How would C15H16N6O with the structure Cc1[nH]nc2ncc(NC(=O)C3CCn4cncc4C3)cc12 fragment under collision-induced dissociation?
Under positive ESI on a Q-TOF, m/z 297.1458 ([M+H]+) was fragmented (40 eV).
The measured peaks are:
Big peaks (30-100%): 121.0768 [C7H9N2+] 297.1468 [C15H17N6O+]
Mid-size peaks (5-30%): 94.0657 [C6H8N+] 104.0499 [C7H6N+] 81.0453 [C4H5N2+] 147.0672 [C7H7N4+] 77.0392 119.0614 [C7H7N2+]
Small peaks (0-5%): 120.0592 217.1083 [C11H13N4O+] 123.0922 [C7H11N2+]
CCS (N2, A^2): 179.0
